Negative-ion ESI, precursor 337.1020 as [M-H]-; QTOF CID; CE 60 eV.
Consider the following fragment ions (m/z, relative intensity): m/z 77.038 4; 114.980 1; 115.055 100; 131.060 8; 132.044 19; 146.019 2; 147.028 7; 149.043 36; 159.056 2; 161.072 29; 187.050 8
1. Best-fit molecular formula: C19H18N2O2S
2. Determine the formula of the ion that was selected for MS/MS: C19H17N2O2S-
3. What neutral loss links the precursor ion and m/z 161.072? C10H8OS
4. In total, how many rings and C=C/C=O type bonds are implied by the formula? 12
5. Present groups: amide; lactam; thioether; benzene ring
6. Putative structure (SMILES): O=C1NCCc2ccc(NC(=O)C3SCCc4ccccc43)cc21
7. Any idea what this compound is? N-(1-oxo-1,2,3,4-tetrahydroisoquinolin-7-yl)-3,4-dihydro-1H-2-benzothiopyran-1-carboxamide
